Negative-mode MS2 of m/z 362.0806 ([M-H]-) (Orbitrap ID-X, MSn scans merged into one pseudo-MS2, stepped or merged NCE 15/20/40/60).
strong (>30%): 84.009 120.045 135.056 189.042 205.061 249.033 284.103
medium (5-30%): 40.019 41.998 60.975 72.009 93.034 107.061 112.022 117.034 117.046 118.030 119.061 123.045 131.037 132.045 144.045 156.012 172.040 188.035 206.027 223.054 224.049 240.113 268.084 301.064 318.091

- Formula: C16H17N3O5S
- Predicted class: Lactams / Beta lactams
- Translate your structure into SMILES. C1(=O)C(NC(=O)C(N)c2ccc(O)cc2)C2SCC(C)=C(C(=O)O)N12
- Compound: cefadroxil
